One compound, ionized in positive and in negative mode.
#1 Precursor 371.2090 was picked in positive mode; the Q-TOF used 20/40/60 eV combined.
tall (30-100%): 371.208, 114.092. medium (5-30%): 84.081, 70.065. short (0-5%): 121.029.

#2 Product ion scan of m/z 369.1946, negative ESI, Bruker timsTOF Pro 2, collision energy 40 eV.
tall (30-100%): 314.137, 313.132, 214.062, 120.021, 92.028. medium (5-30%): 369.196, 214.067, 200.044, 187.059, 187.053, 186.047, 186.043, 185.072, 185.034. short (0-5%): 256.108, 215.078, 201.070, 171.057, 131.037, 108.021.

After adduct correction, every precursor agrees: 370.2017 from 371.2090 as [M+H]+, 370.2019 from 369.1946 as [M-H]-.
FORMULA	C20H26N4O3
FRAGMENTS	from the [M-H]- precursor, 314.137 C16H18N4O3-; 313.132 C16H17N4O3-; 214.062 C11H8N3O2-; 185.034 C10H5N2O2-; 120.021 C5H2N3O-
SMILES	c1(OCC2CC2)ccc(C(=O)Nc2cnn(CCN3CCOCC3)c2)cc1
NAME	4-(cyclopropylmethoxy)-N-{1-[2-(morpholin-4-yl)ethyl]-1H-pyrazol-4-yl}benzamide
